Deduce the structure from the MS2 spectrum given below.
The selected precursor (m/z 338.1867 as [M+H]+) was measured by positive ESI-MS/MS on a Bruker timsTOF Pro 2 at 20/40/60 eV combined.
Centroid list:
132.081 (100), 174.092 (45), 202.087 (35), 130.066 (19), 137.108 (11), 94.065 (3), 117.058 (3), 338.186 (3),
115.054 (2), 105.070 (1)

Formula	C20H23N3O2
Smiles	O=C(C1Cc2ccccc2CN1C(C)=O)N(C)CCc1ccccn1
